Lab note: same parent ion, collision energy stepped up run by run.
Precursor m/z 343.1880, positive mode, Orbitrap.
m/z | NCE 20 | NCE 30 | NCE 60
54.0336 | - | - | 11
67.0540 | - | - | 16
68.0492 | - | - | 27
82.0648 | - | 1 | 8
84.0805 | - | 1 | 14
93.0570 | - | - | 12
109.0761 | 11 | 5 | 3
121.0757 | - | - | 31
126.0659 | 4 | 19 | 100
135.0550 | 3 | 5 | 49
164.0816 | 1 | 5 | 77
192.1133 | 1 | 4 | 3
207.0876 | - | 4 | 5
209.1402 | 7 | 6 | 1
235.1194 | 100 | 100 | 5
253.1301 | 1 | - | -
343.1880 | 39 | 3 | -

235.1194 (C11H15N4O2+) dominates at low energy and 126.0659 (C5H8N3O+) at high energy.
{"adduct": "[M+H]+", "formula": "C17H22N6O2", "smiles": "O=C(NCc1ccncc1)N1CCC(n2nc(C3CC3)[nH]c2=O)CC1"}
